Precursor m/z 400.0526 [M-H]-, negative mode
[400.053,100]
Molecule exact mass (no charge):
401.0601
What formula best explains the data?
C19H16ClN3O3S
Instrument:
Orbitrap ID-X
Collision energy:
NCE 20
